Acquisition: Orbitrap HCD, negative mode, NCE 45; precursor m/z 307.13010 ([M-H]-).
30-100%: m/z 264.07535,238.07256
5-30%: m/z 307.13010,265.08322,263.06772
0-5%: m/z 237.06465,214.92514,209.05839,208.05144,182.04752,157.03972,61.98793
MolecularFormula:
C16H16N6O
Compound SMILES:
C(C)(C)n1nc(-c2cc3cc(O)ccc3[nH]2)c2c(N)ncnc21
